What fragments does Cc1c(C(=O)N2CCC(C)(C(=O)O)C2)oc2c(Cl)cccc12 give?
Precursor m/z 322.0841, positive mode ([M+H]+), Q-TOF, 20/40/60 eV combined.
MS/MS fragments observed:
**over 30%** 193.006 [C10H6ClO2+]
**5 to 30%** 101.039 [C8H5+] 102.047 [C8H6+] 137.016 [C8H6Cl+] 276.079 [C15H15ClNO2+] 322.085 [C16H17ClNO4+]
**up to 5%** 149.016 [C9H6Cl+] 165.011 [C9H6ClO+]
Collision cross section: 172.1
